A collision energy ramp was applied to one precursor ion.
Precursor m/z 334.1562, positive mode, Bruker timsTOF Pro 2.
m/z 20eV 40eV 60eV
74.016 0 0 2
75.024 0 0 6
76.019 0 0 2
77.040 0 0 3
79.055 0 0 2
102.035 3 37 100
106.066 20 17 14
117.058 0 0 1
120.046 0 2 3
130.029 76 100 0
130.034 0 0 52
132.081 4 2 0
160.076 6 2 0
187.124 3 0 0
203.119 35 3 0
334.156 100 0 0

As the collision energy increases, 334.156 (C20H20N3O2+) gives way to 102.035 (C7H4N+) as the dominant ion.
Name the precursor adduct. [M+H]+
Assign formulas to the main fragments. 203.119 C12H15N2O+; 130.029 C8H4NO+; 106.066 C7H8N+; 102.035 C7H4N+
Predicted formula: C20H19N3O2
Write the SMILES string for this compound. CCN(C(=O)c1ccc(C#N)cc1)C1CCN(c2ccccc2)C1=O
